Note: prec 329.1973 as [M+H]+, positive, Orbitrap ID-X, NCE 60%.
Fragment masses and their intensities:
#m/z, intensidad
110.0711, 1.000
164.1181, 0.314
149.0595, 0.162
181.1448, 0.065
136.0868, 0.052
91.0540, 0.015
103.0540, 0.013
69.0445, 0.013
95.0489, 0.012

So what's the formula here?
C18H24N4O2
Write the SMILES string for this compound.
CCc1ccc(O)c(C(=O)NC2CCN(c3nccn3C)CC2)c1
